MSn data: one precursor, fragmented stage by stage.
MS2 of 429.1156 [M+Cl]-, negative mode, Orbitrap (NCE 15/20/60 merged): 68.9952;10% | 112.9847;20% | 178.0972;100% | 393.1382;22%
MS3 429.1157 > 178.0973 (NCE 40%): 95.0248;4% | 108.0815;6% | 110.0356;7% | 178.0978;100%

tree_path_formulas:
C18H23ClFN4O3S- -(C9H11ClFNO2S)-> C9H12N3O-
Top-ranked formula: C18H23FN4O3S
Propose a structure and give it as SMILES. Cc1cc(S(=O)(=O)NCCOc2cc(N3CCCCC3)ncn2)ccc1F
